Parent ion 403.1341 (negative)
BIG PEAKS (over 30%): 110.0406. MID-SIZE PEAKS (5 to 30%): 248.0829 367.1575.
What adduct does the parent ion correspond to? [M+Cl]-. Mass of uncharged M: 368.1649. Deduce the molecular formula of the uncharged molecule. C20H21FN4O2. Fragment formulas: 367.1575 C20H20FN4O2-; 110.0406 C6H5FN-. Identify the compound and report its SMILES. O=C(Nc1ccc(F)cc1)NC1CCN(C(=O)N2CCc3ccccc32)C1. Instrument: Orbitrap ID-X. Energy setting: 30% (normalized).
